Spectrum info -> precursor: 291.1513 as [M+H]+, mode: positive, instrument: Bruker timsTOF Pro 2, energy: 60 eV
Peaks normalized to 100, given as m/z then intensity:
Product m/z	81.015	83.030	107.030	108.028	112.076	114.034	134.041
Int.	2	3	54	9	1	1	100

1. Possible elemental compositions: C11H22F4N2S (+0.1 ppm), C17H23O2P (+1.6 ppm), C16H19FN2O2 (+3.3 ppm); 21 CHNOPSFCl formulas within 10 ppm
2. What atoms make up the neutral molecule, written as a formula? C16H19FN2O2
3. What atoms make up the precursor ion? C16H20FN2O2+
4. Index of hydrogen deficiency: 8
5. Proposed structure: CC1CN(Cc2ccc(C#N)cc2F)CC2(CCOC2)O1
